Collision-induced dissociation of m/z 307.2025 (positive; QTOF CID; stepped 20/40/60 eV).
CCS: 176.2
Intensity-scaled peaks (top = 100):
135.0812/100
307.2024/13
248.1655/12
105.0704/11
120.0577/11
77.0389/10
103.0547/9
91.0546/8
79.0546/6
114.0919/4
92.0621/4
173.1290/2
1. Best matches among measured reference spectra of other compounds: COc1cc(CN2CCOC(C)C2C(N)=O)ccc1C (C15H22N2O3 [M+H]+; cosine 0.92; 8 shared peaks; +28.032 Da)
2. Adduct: [M+H]+
3. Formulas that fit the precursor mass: C10H26N8OS (+0.6 ppm), C15H31O4P (-2.5 ppm), C17H26N2O3 (+2.9 ppm), C16H31ClO3 (-3.1 ppm), C12H27ClN6O (+5.7 ppm); 14 CHNOPSFCl formulas within 10 ppm
4. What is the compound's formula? C17H26N2O3
5. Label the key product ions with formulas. 248.1655 C15H22NO2+, 135.0812 C9H11O+, 120.0577 C8H8O+, 105.0704 C8H9+, 103.0547 C8H7+, 91.0546 C7H7+, 79.0546 C6H7+, 77.0389 C6H5+
6. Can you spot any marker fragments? 91.0546 = benzyl/tropylium; 77.0389 = phenyl
7. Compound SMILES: CNC(=O)C1(COC)CCCN1Cc1ccc(C)c(OC)c1
8. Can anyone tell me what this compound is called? 1-[(3-methoxy-4-methylphenyl)methyl]-2-(methoxymethyl)-N-methylpyrrolidine-2-carboxamide
